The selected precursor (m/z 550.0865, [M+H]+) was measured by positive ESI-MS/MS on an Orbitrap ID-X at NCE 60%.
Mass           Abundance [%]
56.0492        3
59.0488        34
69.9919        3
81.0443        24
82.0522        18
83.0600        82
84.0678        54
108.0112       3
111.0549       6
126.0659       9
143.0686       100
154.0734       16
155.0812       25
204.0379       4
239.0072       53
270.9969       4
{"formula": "C21H22ClF2N3O8S", "groups": "amide; methoxy; sulfonamide; carbamate; benzene ring; piperazine; aryl fluoride", "smiles": "COCCOC(=O)N1CCN(S(=O)(=O)c2cc(F)c(Oc3ccc(Cl)cc3)c(F)c2)C(C(=O)NO)C1"}
